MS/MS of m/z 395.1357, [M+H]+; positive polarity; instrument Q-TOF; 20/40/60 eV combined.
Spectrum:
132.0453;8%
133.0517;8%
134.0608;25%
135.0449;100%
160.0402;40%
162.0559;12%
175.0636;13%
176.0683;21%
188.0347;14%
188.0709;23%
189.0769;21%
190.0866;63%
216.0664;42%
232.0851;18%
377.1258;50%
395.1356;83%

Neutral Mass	394.1277
Precursor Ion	C20H19N4O5+
Fragments	377.1258 C20H17N4O4+, 189.0769 C9H9N4O+, 160.0402 C9H6NO2+, 135.0449 C8H7O2+, 134.0608 C8H8NO+
Neutral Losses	H2O (water) to 377.1258
Formula	C20H18N4O5
Rdbe	14
Smiles	C1COc2ccc(-n3nnc(C(=O)NCc4cccc(C(=O)O)c4)c3C)cc2O1
